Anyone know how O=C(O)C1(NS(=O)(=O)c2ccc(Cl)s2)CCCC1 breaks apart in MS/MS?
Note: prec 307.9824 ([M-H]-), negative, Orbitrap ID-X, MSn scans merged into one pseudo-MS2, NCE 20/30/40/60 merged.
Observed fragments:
(49.0082) 3 / (77.9655) 32 [NO2S-] / (79.9726) 5 [C4S-]
(80.9804) 82 [C4HS-] / (116.9572) 100 [C4H2ClS-] / (159.9532) 39 [C4H2NO2S2-]
(180.9186) 4 [C4H2ClO2S2-] / (195.9296) 17 [C4H3ClNO2S2-] / (307.9819) 3 [C10H11ClNO4S2-]
